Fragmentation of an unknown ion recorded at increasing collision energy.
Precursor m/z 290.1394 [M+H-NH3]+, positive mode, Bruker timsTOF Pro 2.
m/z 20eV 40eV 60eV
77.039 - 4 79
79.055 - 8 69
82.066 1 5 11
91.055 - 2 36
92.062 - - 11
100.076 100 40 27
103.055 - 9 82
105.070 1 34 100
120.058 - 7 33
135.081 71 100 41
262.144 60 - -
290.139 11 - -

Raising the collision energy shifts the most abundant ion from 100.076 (C5H10NO+) to 105.070 (C8H9+).
Question: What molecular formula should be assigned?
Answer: C16H22N2O4
Question: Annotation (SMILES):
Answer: COc1cccc(C(C)C(=O)N2CCOC(C)C2C(N)=O)c1
